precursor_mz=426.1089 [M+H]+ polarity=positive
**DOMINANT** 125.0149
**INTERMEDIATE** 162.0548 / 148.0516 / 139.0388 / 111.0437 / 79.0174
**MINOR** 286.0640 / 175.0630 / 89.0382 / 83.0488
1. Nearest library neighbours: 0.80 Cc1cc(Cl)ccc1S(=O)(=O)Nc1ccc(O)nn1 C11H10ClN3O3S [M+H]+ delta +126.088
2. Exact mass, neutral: 425.1030
3. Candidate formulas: C23H20ClNO5 (-3.2 ppm), C19H16ClF4N5 (-3.3 ppm), C13H24Cl2F3N5OS (-3.4 ppm), C15H21ClFN3O8 (+3.5 ppm); 115 CHNOPSFCl formulas within 5 ppm
4. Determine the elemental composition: C23H20ClNO5
5. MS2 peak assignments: 139.0388 C7H7O3+; 125.0149 C7H6Cl+; 111.0437 C6H7O2+
6. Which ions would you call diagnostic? 125.0149 = chlorobenzyl
7. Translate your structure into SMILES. COC(=O)c1ccc(COc2cccc3c2CCN(Cc2ccc(Cl)cc2)C3=O)o1
8. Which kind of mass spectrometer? Orbitrap ID-X
9. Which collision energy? 60% (normalized)
